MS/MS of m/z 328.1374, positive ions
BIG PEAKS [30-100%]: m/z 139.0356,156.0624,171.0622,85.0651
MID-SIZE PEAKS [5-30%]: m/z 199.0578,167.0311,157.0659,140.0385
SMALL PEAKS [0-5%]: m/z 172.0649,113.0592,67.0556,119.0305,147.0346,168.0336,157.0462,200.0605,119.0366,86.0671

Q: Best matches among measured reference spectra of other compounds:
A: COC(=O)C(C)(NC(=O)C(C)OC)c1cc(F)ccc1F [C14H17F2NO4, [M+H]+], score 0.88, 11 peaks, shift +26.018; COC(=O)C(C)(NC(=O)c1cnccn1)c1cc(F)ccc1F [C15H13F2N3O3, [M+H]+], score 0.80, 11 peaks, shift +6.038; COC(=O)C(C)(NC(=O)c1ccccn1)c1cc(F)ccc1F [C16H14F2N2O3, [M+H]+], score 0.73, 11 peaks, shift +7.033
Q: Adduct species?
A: [M+H]+
Q: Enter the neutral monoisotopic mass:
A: 327.1282
Q: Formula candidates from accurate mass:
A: C16H19F2NO4 (+5.8 ppm), C13H26ClNO4S (+9.2 ppm), C11H19F6NO3 (+9.8 ppm); 46 CHNOPSFCl formulas within 10 ppm
Q: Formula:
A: C16H19F2NO4
Q: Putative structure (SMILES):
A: COC(=O)C(C)(NC(=O)C1CCOCC1)c1cc(F)ccc1F
Q: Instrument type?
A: Bruker timsTOF Pro 2
Q: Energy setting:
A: 40 eV
Q: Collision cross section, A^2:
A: 170.3
